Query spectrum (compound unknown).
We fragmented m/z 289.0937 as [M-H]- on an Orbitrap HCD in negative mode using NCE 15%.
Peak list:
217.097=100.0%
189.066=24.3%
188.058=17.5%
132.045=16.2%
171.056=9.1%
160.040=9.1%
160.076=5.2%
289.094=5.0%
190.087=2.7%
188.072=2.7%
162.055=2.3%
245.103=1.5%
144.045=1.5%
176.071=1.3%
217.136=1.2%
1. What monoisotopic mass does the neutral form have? 290.1015
2. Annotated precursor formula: C13H13N4O4-
3. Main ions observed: 132.045 C8H6NO-
4. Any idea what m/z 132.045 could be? C8H6NO-
5. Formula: C13H14N4O4
6. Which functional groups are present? carboxylic acid; amide; benzene ring
7. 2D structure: CCOc1ccccc1NC(=O)c1cn(CC(=O)O)nn1
